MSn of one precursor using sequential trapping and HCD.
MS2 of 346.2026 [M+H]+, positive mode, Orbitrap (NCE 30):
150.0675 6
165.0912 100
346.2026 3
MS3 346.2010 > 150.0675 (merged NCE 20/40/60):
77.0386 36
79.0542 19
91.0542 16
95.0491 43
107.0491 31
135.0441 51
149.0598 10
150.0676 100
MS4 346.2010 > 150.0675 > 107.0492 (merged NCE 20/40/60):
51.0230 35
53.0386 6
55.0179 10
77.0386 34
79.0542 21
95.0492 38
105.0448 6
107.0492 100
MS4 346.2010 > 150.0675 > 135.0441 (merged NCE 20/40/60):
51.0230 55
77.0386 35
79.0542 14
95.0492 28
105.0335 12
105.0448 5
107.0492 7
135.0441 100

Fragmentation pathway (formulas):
C20H28NO4+ -(C11H18NO2)-> C9H10O2+ -(C2H3O)-> C7H7O+
C20H28NO4+ -(C11H18NO2)-> C9H10O2+ -(CH3)-> C8H7O2+
FORMULA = C20H27NO4
CLASS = Benzene and substituted derivatives / Methoxybenzenes
SMILES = COc1ccc(CCNCC(O)COc2cccc(C)c2)cc1OC
NAME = Bevantolol
